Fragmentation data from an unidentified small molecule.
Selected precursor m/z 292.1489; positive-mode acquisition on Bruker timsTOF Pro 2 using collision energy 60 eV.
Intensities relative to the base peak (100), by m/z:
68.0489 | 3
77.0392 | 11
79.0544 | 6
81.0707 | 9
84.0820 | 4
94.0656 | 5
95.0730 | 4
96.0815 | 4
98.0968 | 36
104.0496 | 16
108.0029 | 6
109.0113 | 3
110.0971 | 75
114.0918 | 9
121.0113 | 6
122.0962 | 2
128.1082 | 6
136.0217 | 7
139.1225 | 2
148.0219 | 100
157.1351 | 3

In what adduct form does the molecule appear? [M+H]+. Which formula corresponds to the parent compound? C15H21N3OS. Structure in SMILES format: NCCC1(O)CCN(Cc2nc3ccccc3s2)CC1. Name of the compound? 4-(2-aminoethyl)-1-[(1,3-benzothiazol-2-yl)methyl]piperidin-4-ol.
